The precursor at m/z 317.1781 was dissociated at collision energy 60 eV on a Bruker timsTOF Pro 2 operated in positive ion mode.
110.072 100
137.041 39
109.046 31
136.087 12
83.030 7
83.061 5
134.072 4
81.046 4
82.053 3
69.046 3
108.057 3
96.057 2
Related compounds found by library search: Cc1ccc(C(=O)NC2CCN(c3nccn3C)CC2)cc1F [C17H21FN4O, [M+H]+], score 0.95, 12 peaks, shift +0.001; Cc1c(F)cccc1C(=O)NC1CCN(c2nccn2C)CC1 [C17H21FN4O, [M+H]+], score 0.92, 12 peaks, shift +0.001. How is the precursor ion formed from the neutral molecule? [M+H]+. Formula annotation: C17H21FN4O. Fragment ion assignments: 137.041 C8H6FO+; 109.046 C7H6F+; 83.061 C4H7N2+. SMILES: Cc1cccc(C(=O)NC2CCN(c3nccn3C)CC2)c1F.
